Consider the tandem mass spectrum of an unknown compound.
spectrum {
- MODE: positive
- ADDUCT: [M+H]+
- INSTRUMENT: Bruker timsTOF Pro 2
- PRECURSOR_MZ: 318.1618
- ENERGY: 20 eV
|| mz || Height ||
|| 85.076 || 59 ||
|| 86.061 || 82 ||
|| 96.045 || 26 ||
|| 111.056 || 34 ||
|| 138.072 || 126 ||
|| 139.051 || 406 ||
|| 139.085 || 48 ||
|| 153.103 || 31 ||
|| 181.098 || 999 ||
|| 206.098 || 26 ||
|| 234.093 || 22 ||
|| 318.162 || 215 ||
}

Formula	C17H20FN3O2
Smiles	C(CCC(=O)N1CCc2c(F)cccc21)c1nc(CCC)no1
